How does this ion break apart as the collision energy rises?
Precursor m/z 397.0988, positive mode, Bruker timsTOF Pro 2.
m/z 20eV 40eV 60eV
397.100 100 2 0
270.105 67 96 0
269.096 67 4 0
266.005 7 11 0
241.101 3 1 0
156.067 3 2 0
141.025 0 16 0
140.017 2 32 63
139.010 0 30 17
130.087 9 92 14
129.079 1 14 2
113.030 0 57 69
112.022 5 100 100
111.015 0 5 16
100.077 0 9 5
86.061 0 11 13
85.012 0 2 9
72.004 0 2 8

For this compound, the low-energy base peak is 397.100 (C18H22ClN2O4S+) and the high-energy base peak is 112.022 (C5H6NS+).
Adduct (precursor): [M+H]+
Dominant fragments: 140.017 C6H6NOS+; 130.087 C6H12NO2+; 129.079 C6H11NO2+; 113.030 C5H7NS+; 112.022 C5H6NS+; 111.015 C5H5NS+; 86.061 C4H8NO+
Proposed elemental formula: C18H21ClN2O4S
Deduced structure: Cc1nc(COc2ccc(Cl)cc2)sc1C(=O)N1CC(CO)OCC1C
